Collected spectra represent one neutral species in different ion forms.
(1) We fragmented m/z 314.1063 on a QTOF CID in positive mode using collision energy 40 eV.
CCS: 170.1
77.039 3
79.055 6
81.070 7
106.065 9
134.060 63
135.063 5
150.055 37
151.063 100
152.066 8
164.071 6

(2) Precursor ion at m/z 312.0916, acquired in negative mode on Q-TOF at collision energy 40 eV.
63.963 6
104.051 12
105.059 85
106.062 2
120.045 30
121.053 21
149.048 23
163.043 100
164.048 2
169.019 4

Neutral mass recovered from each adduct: 313.0990 from 314.1063 as [M+H]+; 313.0989 from 312.0916 as [M-H]-.
Q: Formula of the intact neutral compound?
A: C14H19NO5S
Q: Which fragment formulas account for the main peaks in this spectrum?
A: from the [M-H]- precursor, 163.043 C6H11O3S-, 120.045 C7H6NO-, 105.059 C7H7N-, 104.051 C7H6N-, 63.963 O2S-
Q: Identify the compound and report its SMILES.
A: CN(c1ccc(C(=O)O)cc1)S(=O)(=O)CC1CCCCO1
